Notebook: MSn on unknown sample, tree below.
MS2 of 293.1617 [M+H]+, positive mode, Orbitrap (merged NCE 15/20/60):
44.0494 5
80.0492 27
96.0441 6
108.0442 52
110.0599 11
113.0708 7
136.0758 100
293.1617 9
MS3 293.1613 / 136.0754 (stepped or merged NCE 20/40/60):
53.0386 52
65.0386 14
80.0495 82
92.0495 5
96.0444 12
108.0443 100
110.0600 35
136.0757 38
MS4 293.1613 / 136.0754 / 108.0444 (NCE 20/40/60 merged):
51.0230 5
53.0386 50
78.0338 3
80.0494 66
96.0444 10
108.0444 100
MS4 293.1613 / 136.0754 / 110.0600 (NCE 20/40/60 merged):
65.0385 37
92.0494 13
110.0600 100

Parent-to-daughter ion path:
C14H21N4O3+, minus C6H11N3O2 gives C8H10NO+, minus C2H4 gives C6H6NO+
C14H21N4O3+, minus C6H11N3O2 gives C8H10NO+, minus C2H2 gives C6H8NO+
Formula	C14H20N4O3
Smiles	CCOc1ncccc1CNC(=O)N1CCNC(=O)C1C
